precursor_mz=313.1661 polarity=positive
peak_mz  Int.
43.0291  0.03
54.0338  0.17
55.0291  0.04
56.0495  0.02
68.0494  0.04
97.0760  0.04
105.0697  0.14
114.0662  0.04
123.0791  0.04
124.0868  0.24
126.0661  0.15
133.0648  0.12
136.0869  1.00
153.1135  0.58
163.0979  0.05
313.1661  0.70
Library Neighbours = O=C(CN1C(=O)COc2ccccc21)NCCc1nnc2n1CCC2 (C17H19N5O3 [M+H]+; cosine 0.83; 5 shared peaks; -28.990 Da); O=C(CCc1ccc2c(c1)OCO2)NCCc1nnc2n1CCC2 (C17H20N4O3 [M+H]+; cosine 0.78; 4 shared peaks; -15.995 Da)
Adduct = [M+H]+
Neutral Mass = 312.1586
Formula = C17H20N4O2
Fragments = 153.1135 C7H13N4+; 136.0869 C7H10N3+; 124.0868 C6H10N3+; 105.0697 C8H9+; 54.0338 C3H4N+
Smiles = O=C(NCCc1nnc2n1CCC2)C1CCOc2ccccc21
Instrument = Orbitrap ID-X, MSn scans merged into one pseudo-MS2
Collision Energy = NCE 20/30/40/60 merged
